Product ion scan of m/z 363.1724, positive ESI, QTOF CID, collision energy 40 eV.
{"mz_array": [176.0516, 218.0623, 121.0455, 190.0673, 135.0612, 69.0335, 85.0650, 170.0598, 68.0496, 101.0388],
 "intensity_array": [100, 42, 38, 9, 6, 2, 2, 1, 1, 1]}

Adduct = [M+H]+
Neutral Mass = 362.1642
Formula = C19H23FN2O4
Groups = amide; methoxy; benzene ring; aryl fluoride
Smiles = O(CC)C1CC(NC(=O)CCc2ncc(-c3ccccc3F)o2)C1OC
